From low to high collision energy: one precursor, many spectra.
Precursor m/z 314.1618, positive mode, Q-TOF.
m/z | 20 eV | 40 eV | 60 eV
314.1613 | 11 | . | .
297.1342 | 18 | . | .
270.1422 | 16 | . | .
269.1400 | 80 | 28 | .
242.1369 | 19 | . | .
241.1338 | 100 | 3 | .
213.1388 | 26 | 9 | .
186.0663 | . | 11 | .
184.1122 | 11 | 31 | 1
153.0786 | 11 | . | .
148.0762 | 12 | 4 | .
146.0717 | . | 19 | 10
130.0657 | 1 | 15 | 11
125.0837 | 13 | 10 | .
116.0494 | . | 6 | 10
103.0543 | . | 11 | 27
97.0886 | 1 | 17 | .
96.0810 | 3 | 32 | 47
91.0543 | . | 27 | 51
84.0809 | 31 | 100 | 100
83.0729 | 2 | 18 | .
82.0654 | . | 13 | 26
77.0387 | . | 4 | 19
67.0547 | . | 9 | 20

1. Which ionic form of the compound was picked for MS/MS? [M+H]+
2. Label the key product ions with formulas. 297.1342 C16H17N4O2+, 269.1400 C15H17N4O+, 186.0663 C10H8N3O+, 146.0717 C8H8N3+, 97.0886 C6H11N+, 96.0810 C6H10N+, 84.0809 C5H10N+, 83.0729 C5H9N+
3. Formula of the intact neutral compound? C16H19N5O2
4. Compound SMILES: NC(=O)C1(NC(=O)Cn2cc(-c3ccccc3)nn2)CCCC1
